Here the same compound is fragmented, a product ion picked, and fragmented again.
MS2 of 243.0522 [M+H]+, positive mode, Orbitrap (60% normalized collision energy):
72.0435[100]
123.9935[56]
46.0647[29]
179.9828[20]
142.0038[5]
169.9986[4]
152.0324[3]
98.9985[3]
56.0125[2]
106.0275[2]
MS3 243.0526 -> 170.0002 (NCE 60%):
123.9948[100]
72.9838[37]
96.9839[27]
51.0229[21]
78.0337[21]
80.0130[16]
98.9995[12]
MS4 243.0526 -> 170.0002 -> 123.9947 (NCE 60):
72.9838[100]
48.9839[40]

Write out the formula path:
C10H12ClN2O3+ -(C3H7NO)-> C7H5ClNO2+ -(CH2O2)-> C6H3ClN+
What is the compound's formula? C10H11ClN2O3
Structure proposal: CN(C)C(=O)Nc1ccc(Cl)c(C(=O)O)c1
